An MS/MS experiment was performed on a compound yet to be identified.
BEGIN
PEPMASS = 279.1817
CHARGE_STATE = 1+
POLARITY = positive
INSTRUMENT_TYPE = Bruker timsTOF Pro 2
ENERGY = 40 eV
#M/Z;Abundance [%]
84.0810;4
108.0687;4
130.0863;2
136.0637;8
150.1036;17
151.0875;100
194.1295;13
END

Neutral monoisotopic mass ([M+H]+): 279.1817 - 1.0073 = 278.1744 Da
We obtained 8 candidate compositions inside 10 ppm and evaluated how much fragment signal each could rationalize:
C14H22N4O2 +0.5 ppm, 100%
C9H23ClN8 +3.6 ppm, 85%
C12H27N2O3P -5.4 ppm, 24%
Since C14H22N4O2 explains more fragment intensity than any rival, it was chosen (+0.5 ppm, RDBE 6).
MS2 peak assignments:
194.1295 C10H16N3O+, loss of C4H7NO
151.0875 C8H11N2O+, loss of C6H12N2O
150.1036 C8H12N3+, loss of C6H11NO2
136.0637 C7H8N2O+, loss of C7H15N2O
108.0687 C6H8N2+, loss of C8H15N2O2
Proposed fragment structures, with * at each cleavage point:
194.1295 *CCN(*)C(=O)c1cc(C(C)C)n(C)n1
151.0875 *C(=O)c1cc(C(C)C)n(C)n1
Candidate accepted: CCC1C(=O)NCCN1C(=O)c1cc(C(C)C)n(C)n1, C14H22N4O2.
